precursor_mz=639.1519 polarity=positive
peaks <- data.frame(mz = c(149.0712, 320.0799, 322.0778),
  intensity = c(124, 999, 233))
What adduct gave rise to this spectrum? [2M+H]+
Suggest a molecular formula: C15H14ClN3O3
Annotate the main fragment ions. 320.0799 C15H15ClN3O3+, 149.0712 C8H9N2O+
Enter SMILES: O=C(O)c1cc(Cl)cc(NC(=O)c2n[nH]c3c2CCCC3)c1
Compound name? 3-chloro-5-(4,5,6,7-tetrahydro-1H-indazole-3-amido)benzoic acid
Which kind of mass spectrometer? Bruker timsTOF Pro 2
Energy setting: 20 eV
Collision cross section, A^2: 256.3
